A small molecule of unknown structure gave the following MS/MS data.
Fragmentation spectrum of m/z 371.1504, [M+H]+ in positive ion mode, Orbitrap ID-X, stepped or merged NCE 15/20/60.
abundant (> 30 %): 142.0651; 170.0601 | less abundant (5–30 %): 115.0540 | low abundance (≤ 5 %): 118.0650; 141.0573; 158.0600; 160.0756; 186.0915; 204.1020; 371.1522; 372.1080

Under [M+H]+, neutral M equals 371.1504 - 1.0073 = 370.1431 Da.
My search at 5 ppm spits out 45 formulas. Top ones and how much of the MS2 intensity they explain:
C22H18N4O2 +0.4 ppm, 99%
C12H16F2N10O2 +1.5 ppm, 99%
C14H22N6O4S +2.2 ppm, 99%
C16H24Cl2N6 -2.2 ppm, 99%
C17H19ClN8 +2.7 ppm, 99%
Coverage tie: C22H18N4O2 and C16H24Cl2N6. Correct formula C22H18N4O2, mass error +0.4 ppm, RDBE 16.
Main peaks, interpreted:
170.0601 C11H8NO+, loss of C11H11N3O
142.0651 C10H8N+, loss of C12H11N3O2
Portions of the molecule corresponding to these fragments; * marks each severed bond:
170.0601 *C(=O)c1ccc(-n2cccc2)cc1
142.0651 *c1ccc(-n2cccc2)cc1
Our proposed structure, n1(-c2ccc(C(=O)Nc3ccccc3-c3ccc(=O)n(C)n3)cc2)cccc1, matches the formula C22H18N4O2.
